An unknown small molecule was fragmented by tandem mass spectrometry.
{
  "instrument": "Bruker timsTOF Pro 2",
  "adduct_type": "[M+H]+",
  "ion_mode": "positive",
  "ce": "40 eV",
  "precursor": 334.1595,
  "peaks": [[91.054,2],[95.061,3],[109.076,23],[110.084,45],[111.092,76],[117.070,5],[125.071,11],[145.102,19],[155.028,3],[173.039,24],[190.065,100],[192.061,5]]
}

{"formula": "C17H23N3O2S", "smiles": "N(C1CC(C)(C)c2ccccc21)S(=O)(=O)c1c(C)nn(C)c1C"}
